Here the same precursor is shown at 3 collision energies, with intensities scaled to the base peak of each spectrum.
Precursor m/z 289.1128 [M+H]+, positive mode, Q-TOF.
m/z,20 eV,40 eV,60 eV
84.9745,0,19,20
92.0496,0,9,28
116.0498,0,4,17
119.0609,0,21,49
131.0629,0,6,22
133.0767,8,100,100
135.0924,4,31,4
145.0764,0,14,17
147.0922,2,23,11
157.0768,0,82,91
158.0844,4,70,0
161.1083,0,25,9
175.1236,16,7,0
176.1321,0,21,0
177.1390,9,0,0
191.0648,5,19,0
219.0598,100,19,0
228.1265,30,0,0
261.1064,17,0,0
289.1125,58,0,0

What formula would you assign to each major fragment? 176.1321 C11H16N2+, 175.1236 C11H15N2+, 161.1083 C10H13N2+, 158.0844 C10H10N2+, 157.0768 C10H9N2+, 147.0922 C9H11N2+, 145.0764 C9H9N2+, 135.0924 C8H11N2+. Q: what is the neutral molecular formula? C14H16N4OS. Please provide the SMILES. N1(C(=O)c2csnn2)c2ccccc2N(C)CCC1C. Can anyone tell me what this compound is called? 2,5-dimethyl-1-(1,2,3-thiadiazole-4-carbonyl)-2,3,4,5-tetrahydro-1H-1,5-benzodiazepine.
